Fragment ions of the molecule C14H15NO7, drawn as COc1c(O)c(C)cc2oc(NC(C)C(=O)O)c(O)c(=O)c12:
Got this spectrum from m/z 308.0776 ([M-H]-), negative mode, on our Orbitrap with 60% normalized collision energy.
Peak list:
• (41.9982,19)
• (177.0193,15)
• (178.0270,100)
• (191.0354,8)
• (205.0144,8)
